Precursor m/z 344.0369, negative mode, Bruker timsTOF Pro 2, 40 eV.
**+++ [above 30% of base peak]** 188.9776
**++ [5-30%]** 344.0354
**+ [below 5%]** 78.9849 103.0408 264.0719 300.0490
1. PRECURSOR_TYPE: [M-H]-
2. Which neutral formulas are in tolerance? C14H16ClNO5S (+1.2 ppm), C20H8FNO4 (+1.3 ppm), C15H11N3O5S (+6.5 ppm); 110 CHNOPSFCl formulas within 10 ppm
3. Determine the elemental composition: C14H16ClNO5S
4. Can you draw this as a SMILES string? CC1(C(=O)O)CCN(C(=O)c2cc(S(C)(=O)=O)ccc2Cl)C1
